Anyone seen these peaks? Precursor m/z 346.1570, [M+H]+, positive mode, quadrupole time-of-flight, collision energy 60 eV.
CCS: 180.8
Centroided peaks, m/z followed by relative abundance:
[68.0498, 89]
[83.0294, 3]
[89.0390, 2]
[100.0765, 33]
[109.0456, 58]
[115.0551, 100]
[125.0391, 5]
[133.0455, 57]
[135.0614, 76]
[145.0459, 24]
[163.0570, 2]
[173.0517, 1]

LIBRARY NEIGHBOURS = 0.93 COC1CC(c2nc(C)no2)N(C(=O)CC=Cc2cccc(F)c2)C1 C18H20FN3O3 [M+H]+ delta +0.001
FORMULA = C18H20FN3O3
FRAGMENTS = 135.0614 C9H8F+; 109.0456 C7H6F+; 68.0498 C4H6N+
DIAGNOSTIC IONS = 109.0456 = fluorobenzyl
SMILES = COC1CC(c2nc(C)no2)N(C(=O)CC=Cc2ccccc2F)C1
